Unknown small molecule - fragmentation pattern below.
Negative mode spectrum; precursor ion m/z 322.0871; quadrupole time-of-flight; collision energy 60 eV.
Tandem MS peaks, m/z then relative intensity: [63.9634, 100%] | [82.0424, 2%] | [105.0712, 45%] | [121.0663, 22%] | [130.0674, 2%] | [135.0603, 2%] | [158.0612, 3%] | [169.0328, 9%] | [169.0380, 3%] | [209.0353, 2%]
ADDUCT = [M-H]-
NEUTRAL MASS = 323.0940
PRECURSOR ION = C14H16N3O4S-
FRAGMENTS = 169.0328 C8H9O2S-, 105.0712 C8H9-, 63.9634 O2S-
FORMULA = C14H17N3O4S
RDBE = 8
GROUPS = ester; aniline nitrogen; sulfonamide; benzene ring; pyrazole
SMILES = CCOC(=O)c1cc(NS(=O)(=O)c2cc(C)ccc2C)[nH]n1
